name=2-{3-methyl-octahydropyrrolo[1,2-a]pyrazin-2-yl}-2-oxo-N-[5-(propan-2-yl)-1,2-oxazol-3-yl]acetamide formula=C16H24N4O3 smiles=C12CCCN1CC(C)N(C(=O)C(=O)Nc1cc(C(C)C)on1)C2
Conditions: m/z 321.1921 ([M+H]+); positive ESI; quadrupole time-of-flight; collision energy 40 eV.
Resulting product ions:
167.1185  1000 [C9H15N2O+]
153.0664  359 [C7H9N2O2+]
124.1123  147 [C8H14N+]
141.1391  135 [C8H17N2+]
111.0920  130 [C6H11N2+]
96.0812  81 [C6H10N+]
72.0810  55 [C4H10N+]
139.1229  49 [C8H15N2+]
82.0653  38 [C5H8N+]
84.0808  36 [C5H10N+]
111.1044  35 [C7H13N+]
122.0968  29 [C8H12N+]
110.0965  25 [C7H12N+]
70.0650  22 [C4H8N+]
Ion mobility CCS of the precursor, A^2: 173.3
